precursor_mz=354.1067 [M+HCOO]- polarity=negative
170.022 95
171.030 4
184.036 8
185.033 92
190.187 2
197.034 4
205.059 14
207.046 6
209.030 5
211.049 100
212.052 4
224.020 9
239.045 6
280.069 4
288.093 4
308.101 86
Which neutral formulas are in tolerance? C9H16FN5O6 (+0.1 ppm), C13H19N5S2 (+1.0 ppm), C15H14F3N3O (-1.3 ppm), C10H20N3O6P (-1.5 ppm), C9H19ClF3N3O3 (+5.8 ppm); 39 CHNOPSFCl formulas within 10 ppm
Neutral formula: C15H14F3N3O
Functional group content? lactam; aniline nitrogen; nitrile; benzene ring; trifluoromethyl
SMILES: N#Cc1ccc(NC2CCN(C3CC3)C2=O)cc1C(F)(F)F
MS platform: Bruker timsTOF Pro 2
Energy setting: 40 eV
Collision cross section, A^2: 177.9
